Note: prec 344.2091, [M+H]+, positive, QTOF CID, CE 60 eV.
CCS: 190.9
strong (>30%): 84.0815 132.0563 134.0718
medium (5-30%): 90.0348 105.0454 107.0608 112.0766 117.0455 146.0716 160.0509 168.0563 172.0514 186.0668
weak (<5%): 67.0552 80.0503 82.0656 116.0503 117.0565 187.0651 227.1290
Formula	C18H25N5O2
Precursor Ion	C18H26N5O2+
Fragments	172.0514 C9H6N3O+, 146.0716 C8H8N3+, 134.0718 C7H8N3+, 132.0563 C7H6N3+, 117.0455 C7H5N2+, 112.0766 C6H10NO+, 105.0454 C6H5N2+, 84.0815 C5H10N+
Diagnostic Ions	84.0815 = tetrahydropyridinium (piperidine type)
Smiles	CC(C)CNC(=O)N1CCCC(C(=O)Nc2ccc3c[nH]nc3c2)C1
